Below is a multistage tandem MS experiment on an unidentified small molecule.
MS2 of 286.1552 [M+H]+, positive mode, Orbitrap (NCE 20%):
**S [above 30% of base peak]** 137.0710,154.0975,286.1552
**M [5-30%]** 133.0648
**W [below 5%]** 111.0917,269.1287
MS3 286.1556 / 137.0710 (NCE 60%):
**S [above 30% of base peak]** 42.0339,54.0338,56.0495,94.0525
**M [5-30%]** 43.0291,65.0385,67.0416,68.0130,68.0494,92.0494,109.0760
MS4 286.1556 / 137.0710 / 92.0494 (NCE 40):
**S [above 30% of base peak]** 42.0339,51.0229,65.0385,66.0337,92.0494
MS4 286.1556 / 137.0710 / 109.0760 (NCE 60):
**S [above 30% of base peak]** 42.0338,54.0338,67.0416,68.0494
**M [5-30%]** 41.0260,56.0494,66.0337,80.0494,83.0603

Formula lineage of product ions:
C16H20N3O2+, minus C9H11NO gives C7H9N2O+, minus CH3NO gives C6H6N+
C16H20N3O2+, minus C9H11NO gives C7H9N2O+, minus CO gives C6H9N2+
Formula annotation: C16H19N3O2. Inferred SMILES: CCc1nn(C)cc1C(=O)NC1c2ccccc2CC1O.
